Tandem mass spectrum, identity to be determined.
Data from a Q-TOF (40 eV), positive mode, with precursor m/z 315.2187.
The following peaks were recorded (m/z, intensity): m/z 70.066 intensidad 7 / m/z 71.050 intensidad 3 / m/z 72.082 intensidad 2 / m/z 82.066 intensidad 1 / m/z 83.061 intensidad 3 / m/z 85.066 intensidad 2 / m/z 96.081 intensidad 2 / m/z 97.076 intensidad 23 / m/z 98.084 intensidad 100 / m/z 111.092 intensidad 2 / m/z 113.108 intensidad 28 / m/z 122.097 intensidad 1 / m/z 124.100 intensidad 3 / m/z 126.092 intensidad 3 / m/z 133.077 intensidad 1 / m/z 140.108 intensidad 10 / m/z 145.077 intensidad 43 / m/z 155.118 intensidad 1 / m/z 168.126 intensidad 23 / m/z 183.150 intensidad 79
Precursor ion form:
[M+H]+
Neutral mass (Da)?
314.2107
Which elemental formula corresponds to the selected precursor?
C18H27N4O+
Empirical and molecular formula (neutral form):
C18H26N4O
Suggested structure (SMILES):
c1ccc2c(c1)nc(CN1CCN(CC3CCCO3)CC1)n2C
